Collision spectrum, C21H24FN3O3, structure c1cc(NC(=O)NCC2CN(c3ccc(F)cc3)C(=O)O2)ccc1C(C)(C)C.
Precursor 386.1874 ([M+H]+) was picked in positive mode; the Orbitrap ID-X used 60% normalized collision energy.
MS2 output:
m/z (Th): 44.049, 56.049, 57.070, 81.033, 94.065, 95.024, 97.045, 122.040, 123.055, 124.056, 130.065, 135.048, 135.104, 138.035, 138.071, 148.112, 150.071, 150.128, 156.046
INTENSITY: 3, 77, 13, 3, 30, 2, 2, 4, 3, 42, 3, 4, 3, 3, 11, 5, 28, 100, 3
assignment: C2H6N+, C3H6N+, C4H9+, -, C6H8N+, C4H3N2O+, C6H6F+, C7H5FN+, -, C7H7FN+, C9H8N+, C8H6FN+, C9H13N+, C7H5FNO+, C8H9FN+, C10H14N+, C9H9FN+, C10H16N+, C7H7FNO2+
